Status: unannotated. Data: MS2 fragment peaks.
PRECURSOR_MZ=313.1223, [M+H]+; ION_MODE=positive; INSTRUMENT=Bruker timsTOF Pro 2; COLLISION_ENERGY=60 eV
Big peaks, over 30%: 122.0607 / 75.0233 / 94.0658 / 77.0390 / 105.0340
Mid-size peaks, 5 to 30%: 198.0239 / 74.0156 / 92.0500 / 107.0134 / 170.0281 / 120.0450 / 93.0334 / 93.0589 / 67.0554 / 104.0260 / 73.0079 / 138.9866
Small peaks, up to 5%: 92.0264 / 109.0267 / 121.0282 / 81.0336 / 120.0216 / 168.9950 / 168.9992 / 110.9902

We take [M+H]+, so the intact neutral weighs 313.1223 - 1.0073 = 312.1150 Da.
Formula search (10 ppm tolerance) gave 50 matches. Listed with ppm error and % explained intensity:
C13H18FN4O2P -0.4 ppm, 99%
C12H14F2N6O2 +1.3 ppm, 98%
C14H20N2O4S +2.1 ppm, 99%
C15H13FN6O +4.9 ppm, 97%
Fragments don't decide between C14H20N2O4S and C13H18FN4O2P here. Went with C14H20N2O4S (+2.1 ppm, RDBE 6).
Product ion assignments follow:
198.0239 C8H8NO3S+, loss of C6H13NO
122.0607 C7H8NO+, loss of C7H13NO3S
107.0134 C6H3O2+, loss of C8H18N2O2S
105.0340 C7H5O+, loss of C7H16N2O3S; benzoyl
94.0658 C6H8N+, loss of C8H13NO4S
92.0500 C6H6N+, loss of C8H15NO4S
77.0390 C6H5+, loss of C8H16N2O4S; phenyl
75.0233 C6H3+, loss of C8H18N2O4S
74.0156 C6H2+, loss of C8H19N2O4S
Bond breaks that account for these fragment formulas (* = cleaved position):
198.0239 *C(=O)c1cccc(S(=O)(=O)NC)c1
105.0340 *C(=O)c1cccc(*)c1
77.0390 *c1cccc(*)c1
75.0233 *c1cccc(*)c1
The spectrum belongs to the C14H20N2O4S compound CCC1CN(C(=O)c2cccc(S(=O)(=O)NC)c2)CCO1.
Because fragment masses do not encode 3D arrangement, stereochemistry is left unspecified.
